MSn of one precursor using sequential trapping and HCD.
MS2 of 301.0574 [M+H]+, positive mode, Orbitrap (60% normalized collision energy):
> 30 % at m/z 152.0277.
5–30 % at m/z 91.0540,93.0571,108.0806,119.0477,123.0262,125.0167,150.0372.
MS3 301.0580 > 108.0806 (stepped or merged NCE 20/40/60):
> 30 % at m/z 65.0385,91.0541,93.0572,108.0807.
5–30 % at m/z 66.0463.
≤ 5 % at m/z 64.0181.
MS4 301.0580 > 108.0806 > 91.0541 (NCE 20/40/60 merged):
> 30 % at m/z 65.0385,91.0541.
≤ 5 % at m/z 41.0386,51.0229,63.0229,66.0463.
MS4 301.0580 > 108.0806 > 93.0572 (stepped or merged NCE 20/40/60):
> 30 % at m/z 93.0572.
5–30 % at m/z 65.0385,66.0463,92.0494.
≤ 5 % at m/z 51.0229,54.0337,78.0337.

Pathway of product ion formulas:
C14H13N4S2+ -(C7H3N3S2)-> C7H10N+ -(H3N)-> C7H7+
C14H13N4S2+ -(C7H3N3S2)-> C7H10N+ -(CH3)-> C6H7N+
formula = C14H12N4S2
smiles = Cc1ccc(NC(=S)Nc2ccc3nsnc3c2)cc1
